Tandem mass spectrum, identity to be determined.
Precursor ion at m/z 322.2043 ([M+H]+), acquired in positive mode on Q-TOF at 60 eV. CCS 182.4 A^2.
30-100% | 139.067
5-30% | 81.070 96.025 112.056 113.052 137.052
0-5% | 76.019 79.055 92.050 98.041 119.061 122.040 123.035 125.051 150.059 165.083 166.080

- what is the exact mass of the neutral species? 321.1965
- Write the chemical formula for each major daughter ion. 165.083 C9H10FN2+, 139.067 C7H8FN2+, 137.052 C7H6FN2+, 122.040 C7H5FN+, 113.052 C5H6FN2+, 96.025 C5H3FN+, 81.070 C6H9+, 79.055 C6H7+
- What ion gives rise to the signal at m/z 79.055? C6H7+
- what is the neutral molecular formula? C16H24FN5O
- What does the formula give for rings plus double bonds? 7
- What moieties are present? primary amine, aniline nitrogen, urea, pyridine, piperazine, aryl fluoride
- Which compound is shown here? N-[3-(aminomethyl)cyclopentyl]-4-(5-fluoropyridin-2-yl)piperazine-1-carboxamide
- Predicted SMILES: NCC1CCC(NC(=O)N2CCN(c3ccc(F)cn3)CC2)C1
